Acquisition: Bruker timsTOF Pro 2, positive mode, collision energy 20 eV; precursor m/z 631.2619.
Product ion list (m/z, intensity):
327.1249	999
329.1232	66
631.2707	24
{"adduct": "[2M+Na]+", "formula": "C15H20N4OS"}
